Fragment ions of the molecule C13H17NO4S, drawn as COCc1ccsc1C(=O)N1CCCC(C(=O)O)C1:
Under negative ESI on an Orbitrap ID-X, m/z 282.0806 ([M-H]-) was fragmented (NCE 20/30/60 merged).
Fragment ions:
tall (30-100%): 127.0219 [C6H7OS-] 238.0904 [C12H16NO2S-] 282.0804 [C13H16NO4S-] | medium (5-30%): 94.9956 [C5H3S-] | short (0-5%): 171.0118
